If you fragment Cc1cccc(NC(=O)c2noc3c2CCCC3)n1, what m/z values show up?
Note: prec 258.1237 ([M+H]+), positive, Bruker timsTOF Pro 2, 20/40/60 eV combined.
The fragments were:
92.050	43	C6H6N+
108.069	4	C6H8N2+
124.076	2	C7H10NO+
135.056	84	C7H7N2O+
150.056	6	C8H8NO2+
240.114	4	C14H14N3O+
258.125	100	C14H16N3O2+
